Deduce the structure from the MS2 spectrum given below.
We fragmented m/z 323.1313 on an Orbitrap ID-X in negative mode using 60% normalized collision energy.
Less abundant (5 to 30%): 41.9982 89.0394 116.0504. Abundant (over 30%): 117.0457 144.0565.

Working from [M-H]-: M = 323.1313 + 1.0073 = 324.1386 Da.
Mass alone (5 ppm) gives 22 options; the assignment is C18H17FN4O, error -0.2 ppm, RDBE 12.
Fragment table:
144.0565 C8H6N3-, loss of C10H10FNO
116.0504 C8H6N-, loss of C10H10FN3O
89.0394 C7H5-, loss of C11H11FN4O
41.9982 CNO-, loss of C17H16FN3; cyanate
Substructure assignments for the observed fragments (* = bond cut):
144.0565 *n1cc(-c2ccccc2)nn1
89.0394 *c1cccc(C)c1*
So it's Cc1cccc(C(=O)NCCn2cc(-c3ccccc3)nn2)c1F, which fits C18H17FN4O.
